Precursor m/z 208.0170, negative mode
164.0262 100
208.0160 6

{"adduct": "[M-H]-", "neutral_mass": "209.0244", "formula": "C10H8ClNO2", "rdbe": "7", "name": "5-Chloroindole-3-acetic acid", "smiles": "O=C(O)Cc1c[nH]c2ccc(Cl)cc12", "instrument": "Orbitrap ID-X", "collision_energy": "NCE 15%"}
